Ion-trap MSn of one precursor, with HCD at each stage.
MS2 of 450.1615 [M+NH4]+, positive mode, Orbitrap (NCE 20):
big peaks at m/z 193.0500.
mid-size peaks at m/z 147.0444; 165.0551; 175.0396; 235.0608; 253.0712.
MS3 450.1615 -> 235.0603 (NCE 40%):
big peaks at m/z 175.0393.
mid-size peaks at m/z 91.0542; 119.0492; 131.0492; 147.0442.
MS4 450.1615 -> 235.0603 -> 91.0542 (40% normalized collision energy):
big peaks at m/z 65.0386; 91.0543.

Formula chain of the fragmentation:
C18H28NO12+ -(C6H17NO7)-> C12H11O5+ -(C5H4O5)-> C7H7+
formula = C18H24O12
class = Prenol lipids / Terpene glycosides
np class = Terpenoids / Monoterpenoids
name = Asperulosidic acid
smiles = CC(=O)OCC1=CC(O)C2C(C(=O)O)=COC(OC3OC(CO)C(O)C(O)C3O)C12
main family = Rubiaceae
